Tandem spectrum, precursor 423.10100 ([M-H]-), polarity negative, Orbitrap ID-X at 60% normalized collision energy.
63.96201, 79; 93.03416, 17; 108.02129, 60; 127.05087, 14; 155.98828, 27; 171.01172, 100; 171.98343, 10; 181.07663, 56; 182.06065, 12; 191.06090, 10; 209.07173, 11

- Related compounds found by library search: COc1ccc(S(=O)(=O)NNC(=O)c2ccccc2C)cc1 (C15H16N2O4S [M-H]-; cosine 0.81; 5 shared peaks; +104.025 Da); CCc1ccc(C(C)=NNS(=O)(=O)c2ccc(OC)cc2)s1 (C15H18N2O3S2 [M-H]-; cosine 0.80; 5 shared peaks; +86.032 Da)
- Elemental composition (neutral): C22H20N2O5S
- Identify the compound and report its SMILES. COc1ccc(S(=O)(=O)N(C(C)=O)c2ccccc2C=Cc2cc[n+]([O-])cc2)cc1
